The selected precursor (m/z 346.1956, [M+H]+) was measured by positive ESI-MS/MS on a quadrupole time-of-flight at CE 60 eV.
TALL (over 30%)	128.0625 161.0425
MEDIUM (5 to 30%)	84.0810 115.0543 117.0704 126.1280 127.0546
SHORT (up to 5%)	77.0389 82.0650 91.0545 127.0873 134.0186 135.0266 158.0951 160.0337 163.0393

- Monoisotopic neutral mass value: 345.1875
- PRECURSOR_FORMULA: C19H28N3OS+
- m/z 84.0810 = C5H10N+
- what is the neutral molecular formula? C19H27N3OS
- Elucidated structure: CC(NC(=O)NC1CCN(C(C)C)CC1)c1cc2ccccc2s1
